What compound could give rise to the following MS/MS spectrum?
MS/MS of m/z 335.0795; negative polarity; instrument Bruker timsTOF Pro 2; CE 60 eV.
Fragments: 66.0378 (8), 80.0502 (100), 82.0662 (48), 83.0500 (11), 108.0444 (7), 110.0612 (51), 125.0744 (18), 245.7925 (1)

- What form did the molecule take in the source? [M-H]-
- Exact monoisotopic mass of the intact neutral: 336.0877
- Molecular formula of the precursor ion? C16H16ClN2O4-
- Fragment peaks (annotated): 110.0612 C6H8NO-; 82.0662 C5H8N-; 80.0502 C5H6N-
- Which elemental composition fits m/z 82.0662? C5H8N-
- If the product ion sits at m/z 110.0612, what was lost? C10H8ClNO3
- State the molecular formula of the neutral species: C16H17ClN2O4
- Total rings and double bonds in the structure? 9
- Groups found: carboxylic acid, amide, benzene ring, aryl chloride
- Molecular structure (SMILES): OC(=O)CC(NC(=O)c1ncoc1C(C)C)c1ccc(Cl)cc1
- Assigned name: 3-(4-chlorophenyl)-3-{[5-(propan-2-yl)-1,3-oxazol-4-yl]formamido}propanoic acid
